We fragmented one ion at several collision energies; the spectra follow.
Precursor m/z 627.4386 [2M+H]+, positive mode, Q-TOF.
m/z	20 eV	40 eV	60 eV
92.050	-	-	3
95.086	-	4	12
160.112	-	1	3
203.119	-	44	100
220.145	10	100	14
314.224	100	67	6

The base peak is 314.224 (C19H28N3O+) when the collision energy is low and 203.119 (C12H15N2O+) when it is high.
Neutral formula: C19H27N3O. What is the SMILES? O=C(NC1CCCC12CC2)N1CCC(Cc2cccnc2)CC1. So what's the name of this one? 4-[(pyridin-3-yl)methyl]-N-{spiro[2.4]heptan-4-yl}piperidine-1-carboxamide.
